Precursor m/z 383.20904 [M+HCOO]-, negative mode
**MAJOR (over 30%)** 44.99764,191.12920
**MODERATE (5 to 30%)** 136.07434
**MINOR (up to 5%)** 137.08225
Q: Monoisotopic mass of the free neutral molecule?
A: 338.2107
Q: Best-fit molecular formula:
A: C20H26N4O
Q: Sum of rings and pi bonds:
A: 10
Q: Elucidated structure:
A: C1CCCN1c1nc(C)c(NC(=O)CCCc2ccccc2)c(C)n1
Q: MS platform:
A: Orbitrap ID-X
Q: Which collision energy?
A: 60% (normalized)
